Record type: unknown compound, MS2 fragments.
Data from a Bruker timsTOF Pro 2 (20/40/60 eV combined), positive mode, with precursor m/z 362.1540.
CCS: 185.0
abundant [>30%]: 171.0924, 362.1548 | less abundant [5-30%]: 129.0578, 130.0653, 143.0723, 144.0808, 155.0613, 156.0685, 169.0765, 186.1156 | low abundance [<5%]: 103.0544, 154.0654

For [M+H]+ the neutral molecule weighs 362.1540 - 1.0073 = 361.1467.
Formula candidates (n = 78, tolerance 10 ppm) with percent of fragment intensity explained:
C18H21ClFN5 -0.6 ppm, 100%
C16H17F2N7O +1.3 ppm, 100%
C18H23N3O3S +2.0 ppm, 100%
C19H16FN7 +4.4 ppm, 100%
No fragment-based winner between C18H23N3O3S and C19H16FN7; C18H23N3O3S is assigned (+2.0 ppm, RDBE 9).
Main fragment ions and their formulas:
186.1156 C12H14N2+, loss of C6H10NO3S
171.0924 C11H11N2+, loss of C7H13NO3S
169.0765 C11H9N2+, loss of C7H15NO3S
155.0613 C10H7N2+, loss of C8H17NO3S
154.0654 C11H8N+, loss of C7H16N2O3S
130.0653 C9H8N+, loss of C9H16N2O3S
129.0578 C9H7N+, loss of C9H17N2O3S
Conclusion: 4-[4-(dimethylamino)quinoline-2-carbonyl]-2,2-dimethyl-1lambda6-thiomorpholine-1,1-dione, C18H23N3O3S, CN(C)c1cc(C(=O)N2CCS(=O)(=O)C(C)(C)C2)nc2ccccc12.
